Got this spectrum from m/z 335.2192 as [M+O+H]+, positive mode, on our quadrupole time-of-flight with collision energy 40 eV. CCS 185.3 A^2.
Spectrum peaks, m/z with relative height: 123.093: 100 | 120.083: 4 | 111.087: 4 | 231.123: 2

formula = C16H26N6O
smiles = Cc1nn(C)c(C)c1CN1CCCC(O)(Cc2nncn2C)C1
